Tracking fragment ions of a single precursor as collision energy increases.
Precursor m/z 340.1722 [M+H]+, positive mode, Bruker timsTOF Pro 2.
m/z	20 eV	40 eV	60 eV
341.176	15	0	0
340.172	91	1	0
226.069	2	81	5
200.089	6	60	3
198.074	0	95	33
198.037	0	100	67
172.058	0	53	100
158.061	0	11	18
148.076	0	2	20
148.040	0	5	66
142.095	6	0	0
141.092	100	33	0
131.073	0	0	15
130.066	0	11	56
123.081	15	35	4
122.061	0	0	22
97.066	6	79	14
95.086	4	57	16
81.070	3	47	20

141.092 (C8H13O2+) dominates at low energy and 172.058 (C8H8F2NO+) at high energy.
fragments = 226.069 C11H10F2NO2+, 200.089 C10H12F2NO+, 198.074 C10H10F2NO+, 198.037 C9H6F2NO2+, 172.058 C8H8F2NO+, 141.092 C8H13O2+, 131.073 C9H9N+, 97.066 C6H9O+
formula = C18H23F2NO3
smiles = C1CCCC(CCC(=O)N2CCCc3cc(OC(F)F)ccc32)O1
